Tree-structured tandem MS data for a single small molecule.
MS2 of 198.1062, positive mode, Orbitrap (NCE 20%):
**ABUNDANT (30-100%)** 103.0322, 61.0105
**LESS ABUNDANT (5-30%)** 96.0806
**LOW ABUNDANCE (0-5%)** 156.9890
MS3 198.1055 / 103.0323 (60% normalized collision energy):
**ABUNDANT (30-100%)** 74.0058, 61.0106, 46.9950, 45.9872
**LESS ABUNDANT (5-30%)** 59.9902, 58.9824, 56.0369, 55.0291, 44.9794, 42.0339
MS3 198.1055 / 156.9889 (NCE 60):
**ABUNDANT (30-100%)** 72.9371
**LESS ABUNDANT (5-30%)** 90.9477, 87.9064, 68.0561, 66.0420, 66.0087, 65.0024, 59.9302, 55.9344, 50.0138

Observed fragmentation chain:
C9H16N3S+, minus C6H9N gives C3H7N2S+
{"adduct": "[M+H]+", "formula": "C9H15N3S", "smiles": "CSC1=NCN(C(C)(C)C#C)CN1"}
